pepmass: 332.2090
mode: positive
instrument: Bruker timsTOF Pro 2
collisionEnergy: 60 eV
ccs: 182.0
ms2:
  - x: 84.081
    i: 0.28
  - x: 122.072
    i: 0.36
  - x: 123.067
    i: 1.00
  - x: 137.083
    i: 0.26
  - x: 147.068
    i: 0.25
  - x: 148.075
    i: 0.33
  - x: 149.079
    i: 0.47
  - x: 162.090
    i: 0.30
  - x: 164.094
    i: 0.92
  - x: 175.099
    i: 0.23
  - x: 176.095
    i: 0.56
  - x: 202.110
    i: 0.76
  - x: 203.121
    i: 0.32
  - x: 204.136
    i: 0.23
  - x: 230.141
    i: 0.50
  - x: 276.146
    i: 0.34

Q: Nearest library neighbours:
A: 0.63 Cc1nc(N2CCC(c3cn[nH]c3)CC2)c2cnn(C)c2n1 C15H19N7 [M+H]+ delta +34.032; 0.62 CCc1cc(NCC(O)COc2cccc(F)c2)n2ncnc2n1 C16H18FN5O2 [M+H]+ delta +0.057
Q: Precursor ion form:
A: [M+H]+
Q: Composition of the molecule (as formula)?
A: C17H25N5O2
Q: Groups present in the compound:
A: ester; piperidine; pyrimidine
Q: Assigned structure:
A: CCc1cc(N2CCCCC2C(=O)OC(C)(C)C)n2ncnc2n1
